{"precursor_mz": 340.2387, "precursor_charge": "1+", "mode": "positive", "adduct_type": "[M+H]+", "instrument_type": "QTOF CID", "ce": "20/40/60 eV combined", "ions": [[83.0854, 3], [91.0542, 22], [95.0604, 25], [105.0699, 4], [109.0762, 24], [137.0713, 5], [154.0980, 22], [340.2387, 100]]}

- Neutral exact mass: 339.2311
- Parent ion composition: C21H30N3O+
- Identify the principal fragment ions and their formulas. 154.0980 C7H12N3O+, 109.0762 C6H9N2+, 95.0604 C5H7N2+
- What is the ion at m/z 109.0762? C6H9N2+
- What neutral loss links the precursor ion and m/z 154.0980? C14H18
- Key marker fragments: 91.0542 = benzyl/tropylium
- Assigned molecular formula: C21H29N3O
- Sum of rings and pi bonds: 9
- What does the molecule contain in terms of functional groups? amide, benzene ring, imidazole
- Tentative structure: Cn1cncc1CCC(=O)NC(CC1CCCCC1)c1ccccc1
